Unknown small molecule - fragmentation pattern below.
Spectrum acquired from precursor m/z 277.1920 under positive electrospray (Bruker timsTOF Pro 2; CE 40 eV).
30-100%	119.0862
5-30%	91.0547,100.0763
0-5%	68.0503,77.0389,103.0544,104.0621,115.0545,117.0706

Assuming [M+H]+, what neutral mass results? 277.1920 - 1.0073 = 276.1847 Da.
Candidates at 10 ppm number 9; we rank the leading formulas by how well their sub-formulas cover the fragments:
C16H24N2O2 +3.4 ppm, 98%
C9H21FN8O +9.0 ppm, 15%
C13H25FN2O3 -0.7 ppm, 13%
C13H28N2O2S -8.8 ppm, 13%
Formula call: C16H24N2O2 | +3.4 ppm | RDBE 6
Peak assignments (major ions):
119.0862 C9H11+, loss of C7H14N2O2
117.0706 C9H9+, loss of C7H16N2O2
100.0763 C5H10NO+, loss of C11H15NO
91.0547 C7H7+, loss of C9H18N2O2; benzyl/tropylium
68.0503 C4H6N+, loss of C12H19NO2
Here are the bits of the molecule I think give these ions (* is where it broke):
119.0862 *Cc1cc(C)ccc1C
117.0706 *Cc1cc(C)ccc1C
100.0763 *C1CC(OC)CN1
68.0503 *C1CNC(*)C1
Note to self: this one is COC1CNC(C(=O)N(C)Cc2cc(C)ccc2C)C1, C16H24N2O2.
